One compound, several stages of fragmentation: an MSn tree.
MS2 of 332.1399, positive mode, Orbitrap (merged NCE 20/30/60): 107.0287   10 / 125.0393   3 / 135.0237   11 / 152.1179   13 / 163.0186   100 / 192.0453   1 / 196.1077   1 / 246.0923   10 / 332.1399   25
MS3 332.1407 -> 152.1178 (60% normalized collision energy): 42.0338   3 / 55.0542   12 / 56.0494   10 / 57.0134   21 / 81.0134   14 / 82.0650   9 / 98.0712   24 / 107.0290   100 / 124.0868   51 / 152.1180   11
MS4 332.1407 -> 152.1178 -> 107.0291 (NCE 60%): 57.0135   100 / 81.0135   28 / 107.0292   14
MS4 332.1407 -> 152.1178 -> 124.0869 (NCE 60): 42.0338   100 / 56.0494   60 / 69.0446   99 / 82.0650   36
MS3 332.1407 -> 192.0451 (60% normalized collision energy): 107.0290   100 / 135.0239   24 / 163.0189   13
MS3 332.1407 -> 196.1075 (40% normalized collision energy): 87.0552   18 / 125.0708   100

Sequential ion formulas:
C17H19FN3O3+ -(C9H5FO3)-> C8H14N3+ -(C2H4)-> C6H10N3+
C17H19FN3O3+ -(C7H12N2O)-> C10H7FNO2+
C17H19FN3O3+ -(C8H5FO)-> C9H14N3O2+
Question: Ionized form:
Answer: [M+H]+
Question: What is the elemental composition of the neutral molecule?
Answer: C17H18FN3O3
Question: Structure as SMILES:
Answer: O=C(c1cc(F)cc2ccoc12)N1CCC(N2CCNC2=O)CC1
